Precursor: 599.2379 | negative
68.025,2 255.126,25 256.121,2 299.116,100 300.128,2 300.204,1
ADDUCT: [2M-H]-
FORMULA: C15H16N4O3
PRECURSOR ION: C30H31N8O6-
SMILES: OC(=O)C1CC(NC(=O)CCn2ccnn2)c2ccccc21
INSTRUMENT: Bruker timsTOF Pro 2
COLLISION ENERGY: 20 eV
CCS: 247.3
